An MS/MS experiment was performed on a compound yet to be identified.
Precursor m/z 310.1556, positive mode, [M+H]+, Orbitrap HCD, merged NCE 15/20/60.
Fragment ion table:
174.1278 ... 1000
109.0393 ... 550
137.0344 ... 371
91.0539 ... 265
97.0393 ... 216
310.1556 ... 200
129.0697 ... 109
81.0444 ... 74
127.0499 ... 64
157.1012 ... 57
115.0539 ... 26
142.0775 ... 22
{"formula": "C18H19N3O2", "groups": "amide, benzene ring", "smiles": "C1C(c2ccccc2)CC12CN(C(=O)Cn1ncccc1=O)C2"}
